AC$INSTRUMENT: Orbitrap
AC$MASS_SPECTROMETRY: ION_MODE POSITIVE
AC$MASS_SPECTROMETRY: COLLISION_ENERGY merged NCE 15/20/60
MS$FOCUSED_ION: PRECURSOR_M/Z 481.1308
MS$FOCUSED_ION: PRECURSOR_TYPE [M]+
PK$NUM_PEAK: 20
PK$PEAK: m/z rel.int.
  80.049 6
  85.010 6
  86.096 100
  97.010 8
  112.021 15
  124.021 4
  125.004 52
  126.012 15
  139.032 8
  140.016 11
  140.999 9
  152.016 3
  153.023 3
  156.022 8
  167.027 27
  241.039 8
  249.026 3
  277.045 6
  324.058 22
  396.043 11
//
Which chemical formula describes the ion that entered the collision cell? C19H25N6O5S2+. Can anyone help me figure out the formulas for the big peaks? 167.027 C7H7N2OS+, 125.004 C4H3N3S+, 86.096 C5H12N+. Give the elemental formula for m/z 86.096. C5H12N+. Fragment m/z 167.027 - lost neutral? C12H18N4O4S. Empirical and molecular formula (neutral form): C19H25N6O5S2+. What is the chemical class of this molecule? Beta lactams. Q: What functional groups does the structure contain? carboxylic acid, amide, lactam, quaternary ammonium, thioether, pyrrolidine, thiazole. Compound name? cefepime. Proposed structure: CON=C(C(=O)NC1C(=O)N2C(C(=O)O)=C(C[N+]3(C)CCCC3)CSC12)c1csc(N)n1.
